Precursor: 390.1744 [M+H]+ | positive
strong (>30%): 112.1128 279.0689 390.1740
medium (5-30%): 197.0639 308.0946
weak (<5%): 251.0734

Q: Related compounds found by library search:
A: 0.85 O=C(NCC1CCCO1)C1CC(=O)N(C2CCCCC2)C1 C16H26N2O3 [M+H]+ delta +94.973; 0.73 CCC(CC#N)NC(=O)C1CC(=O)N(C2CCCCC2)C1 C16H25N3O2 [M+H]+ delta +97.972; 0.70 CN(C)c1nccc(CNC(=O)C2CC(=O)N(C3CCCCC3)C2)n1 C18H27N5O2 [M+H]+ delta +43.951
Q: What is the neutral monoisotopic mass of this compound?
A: 389.1663
Q: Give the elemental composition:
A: C19H21F2N5O2
Q: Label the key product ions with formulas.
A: 308.0946 C16H11FN5O+; 279.0689 C12H9F2N4O2+; 112.1128 C7H14N+
Q: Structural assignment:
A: O=C(Nc1nc(-c2c(F)cccc2F)n[nH]1)C1CC(=O)N(C2CCCCC2)C1
Q: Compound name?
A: 1-cyclohexyl-N-[3-(2,6-difluorophenyl)-1H-1,2,4-triazol-5-yl]-5-oxopyrrolidine-3-carboxamide
Q: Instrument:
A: Bruker timsTOF Pro 2
Q: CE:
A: 20 eV
Q: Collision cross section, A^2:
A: 195.3
